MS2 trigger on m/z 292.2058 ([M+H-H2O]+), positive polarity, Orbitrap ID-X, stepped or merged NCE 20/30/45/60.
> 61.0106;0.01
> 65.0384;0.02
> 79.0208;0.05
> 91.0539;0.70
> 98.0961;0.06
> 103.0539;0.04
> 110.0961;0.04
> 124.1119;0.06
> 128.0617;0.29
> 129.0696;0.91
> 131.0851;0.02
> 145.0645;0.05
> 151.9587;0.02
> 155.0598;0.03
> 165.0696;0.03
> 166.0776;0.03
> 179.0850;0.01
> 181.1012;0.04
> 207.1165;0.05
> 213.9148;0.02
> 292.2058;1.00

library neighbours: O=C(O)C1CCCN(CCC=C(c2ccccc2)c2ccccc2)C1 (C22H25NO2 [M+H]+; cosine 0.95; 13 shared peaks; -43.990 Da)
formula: C21H27NO
fragments: 129.0696 C10H9+, 128.0617 C10H8+, 124.1119 C8H14N+, 98.0961 C6H12N+, 91.0539 C7H7+
groups: alcohol; tertiary amine; benzene ring; piperidine
smiles: OC(CCCN1CCCCC1)(c1ccccc1)c1ccccc1
name: Diphenidol
